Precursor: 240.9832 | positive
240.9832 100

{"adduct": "[M+H]+", "neutral_mass": "239.9760", "formula": "C9H5ClN2O2S", "instrument": "Orbitrap ID-X", "collision_energy": "NCE 20%"}
